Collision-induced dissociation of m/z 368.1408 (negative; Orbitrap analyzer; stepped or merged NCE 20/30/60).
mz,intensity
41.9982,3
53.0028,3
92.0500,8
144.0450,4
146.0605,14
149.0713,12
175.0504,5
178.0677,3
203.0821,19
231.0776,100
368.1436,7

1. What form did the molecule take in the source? [M-H]-
2. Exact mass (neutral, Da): 369.1489
3. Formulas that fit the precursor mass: C20H20FN3O3 (-2.1 ppm), C21H24NO3P (-3.5 ppm), C13H20FN9OS (-4.0 ppm); 40 CHNOPSFCl formulas within 5 ppm
4. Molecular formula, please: C20H20FN3O3
5. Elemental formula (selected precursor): C20H19FN3O3-
6. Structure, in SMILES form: c1cc(F)c(C)cc1N1CC(C(=O)Nc2cccc(C(=O)NC)c2)CC1=O
